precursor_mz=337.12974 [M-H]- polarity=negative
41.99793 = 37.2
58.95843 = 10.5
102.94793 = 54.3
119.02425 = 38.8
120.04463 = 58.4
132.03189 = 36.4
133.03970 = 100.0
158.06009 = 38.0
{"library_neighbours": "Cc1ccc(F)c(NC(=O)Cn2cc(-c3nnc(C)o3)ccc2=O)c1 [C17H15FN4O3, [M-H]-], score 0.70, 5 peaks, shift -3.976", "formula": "C18H18N4O3", "name": "2-[5-(5-ETHYL-1,3,4-OXADIAZOL-2-YL)-2-OXO-1,2-DIHYDROPYRIDIN-1-YL]-N-(4-METHYLPHENYL)ACETAMIDE", "smiles": "CCc1nnc(-c2ccc(=O)n(CC(=O)Nc3ccc(C)cc3)c2)o1", "instrument": "Orbitrap ID-X", "collision_energy": "60% (normalized)"}
